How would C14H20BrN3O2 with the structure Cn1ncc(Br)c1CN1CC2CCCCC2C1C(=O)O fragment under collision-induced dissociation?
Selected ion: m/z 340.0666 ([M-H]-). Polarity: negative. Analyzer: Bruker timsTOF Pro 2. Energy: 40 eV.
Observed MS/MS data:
> 30 %: 78.919 [Br-]
5–30 %: 131.945,158.956 [C4H4BrN2-],180.103 [C10H14NO2-],340.068 [C14H19BrN3O2-]
CCS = 171.5
